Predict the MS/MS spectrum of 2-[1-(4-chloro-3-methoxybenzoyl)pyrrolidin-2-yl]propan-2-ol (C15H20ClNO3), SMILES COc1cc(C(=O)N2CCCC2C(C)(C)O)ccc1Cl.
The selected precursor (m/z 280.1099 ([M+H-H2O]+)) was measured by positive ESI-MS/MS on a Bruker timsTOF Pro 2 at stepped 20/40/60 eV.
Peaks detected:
75.023;4.6% (C6H3+)
77.038;22.5% (C6H5+)
111.000;18.3% (C6H4Cl+)
113.015;3.0% (C6H6Cl+)
125.987;19.9% (C6H3ClO+)
141.011;22.7% (C7H6ClO+)
169.006;100.0% (C8H6ClO2+)
280.110;32.1% (C15H19ClNO2+)
Ion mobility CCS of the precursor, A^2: 163.8
